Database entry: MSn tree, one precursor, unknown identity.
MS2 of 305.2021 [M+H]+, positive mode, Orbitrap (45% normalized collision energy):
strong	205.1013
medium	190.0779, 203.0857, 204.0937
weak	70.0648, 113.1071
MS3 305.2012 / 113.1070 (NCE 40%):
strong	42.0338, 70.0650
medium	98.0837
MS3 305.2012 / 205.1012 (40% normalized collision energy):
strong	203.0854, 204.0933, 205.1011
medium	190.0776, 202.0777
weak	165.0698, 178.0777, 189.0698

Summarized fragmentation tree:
C21H25N2+, minus C15H12 gives C6H13N2+
C21H25N2+, minus C5H12N2 gives C16H13+
formula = C21H24N2
smiles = CN1CCN(CC2c3ccccc3C=Cc3ccccc32)CC1
